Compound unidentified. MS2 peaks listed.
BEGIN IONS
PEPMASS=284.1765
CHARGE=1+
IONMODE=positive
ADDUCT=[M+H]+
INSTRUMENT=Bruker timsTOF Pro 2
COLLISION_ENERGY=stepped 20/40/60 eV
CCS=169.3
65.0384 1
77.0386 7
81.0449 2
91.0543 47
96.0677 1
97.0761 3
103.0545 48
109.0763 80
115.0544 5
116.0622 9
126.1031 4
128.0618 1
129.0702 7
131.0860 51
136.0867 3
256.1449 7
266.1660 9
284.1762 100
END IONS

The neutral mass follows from [M+H]+ as 284.1765 - 1.0073 = 283.1692 Da.
Accurate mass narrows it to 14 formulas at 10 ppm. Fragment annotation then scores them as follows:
C14H22FN3O2 -1.3 ppm, 89%
C17H21N3O +2.7 ppm, 98%
C15H26NO2P -3.2 ppm, 57%
C10H18FN9 +8.1 ppm, 94%
C14H25N3OS -9.2 ppm, 89%
With C17H21N3O, the peak at m/z 266.1660 becomes C17H20N3+; with C10H18FN9 it stays unassigned.
Best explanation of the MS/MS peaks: C17H21N3O (+2.7 ppm, RDBE 9).
Proposed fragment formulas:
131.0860 C10H11+, loss of C7H11N3O
116.0622 C9H8+, loss of C8H14N3O
109.0763 C6H9N2+, loss of C11H13NO
103.0545 C8H7+, loss of C9H15N3O
91.0543 C7H7+, loss of C10H15N3O
This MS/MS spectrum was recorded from c1ccccc1C1(C(=O)NCCc2nccn2C)CCC1, which has the formula C17H21N3O.
